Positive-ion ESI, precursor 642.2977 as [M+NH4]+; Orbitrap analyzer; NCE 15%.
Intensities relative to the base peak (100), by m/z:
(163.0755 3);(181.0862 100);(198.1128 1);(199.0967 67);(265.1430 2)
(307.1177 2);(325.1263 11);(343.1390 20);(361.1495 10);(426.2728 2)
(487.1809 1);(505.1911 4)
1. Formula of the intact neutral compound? C27H44O16
2. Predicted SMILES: OC1C(OCC2OC(OCC3=COC(OC(=O)CC(C)C)C4C3CC(O)C4CO)C(O)C(O)C2O)OC(CO)C(O)C1O
3. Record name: Kanokoside D
